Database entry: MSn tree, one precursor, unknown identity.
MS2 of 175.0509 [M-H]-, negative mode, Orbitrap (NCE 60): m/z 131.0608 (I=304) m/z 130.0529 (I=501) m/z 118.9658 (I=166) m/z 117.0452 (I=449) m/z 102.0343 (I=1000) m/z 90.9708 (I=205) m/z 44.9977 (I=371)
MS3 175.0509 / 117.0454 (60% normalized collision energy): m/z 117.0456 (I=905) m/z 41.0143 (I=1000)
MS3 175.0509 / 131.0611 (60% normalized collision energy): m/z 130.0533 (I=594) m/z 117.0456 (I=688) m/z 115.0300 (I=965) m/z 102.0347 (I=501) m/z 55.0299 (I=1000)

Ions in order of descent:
C9H7N2O2-, minus C2H2O2 gives C7H5N2-
C9H7N2O2-, minus CO2 gives C8H7N2-
Proposed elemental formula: C9H8N2O2. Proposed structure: OC(=O)c1cccc2ncn(C)c12.
